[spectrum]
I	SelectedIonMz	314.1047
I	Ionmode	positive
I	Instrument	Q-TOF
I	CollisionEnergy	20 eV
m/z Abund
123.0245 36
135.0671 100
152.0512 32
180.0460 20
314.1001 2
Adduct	[M+H]+
Formula	C15H12FN5O2
Smiles	O=C(CNC(=O)c1cccc(F)c1)Nc1ccc2[nH]nnc2c1
